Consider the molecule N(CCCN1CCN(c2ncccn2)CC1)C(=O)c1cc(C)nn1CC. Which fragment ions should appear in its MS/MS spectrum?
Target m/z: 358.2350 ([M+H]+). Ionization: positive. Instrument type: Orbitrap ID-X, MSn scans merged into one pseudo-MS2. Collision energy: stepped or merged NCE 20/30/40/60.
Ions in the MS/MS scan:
big peaks, > 30 % at m/z 358.2346 [C18H28N7O+] 194.1288 [C10H16N3O+] 137.0709 [C7H9N2O+] 127.0502 109.0396 [C5H5N2O+].
mid-size peaks, 5–30 % at m/z 122.0712 [C6H8N3+] 54.0338 [C3H4N+] 53.0386 [C4H5+].
small peaks, ≤ 5 % at m/z 166.0976 [C8H12N3O+] 97.0396 [C4H5N2O+] 95.0603 [C5H7N2+] 80.0494 [C5H6N+].
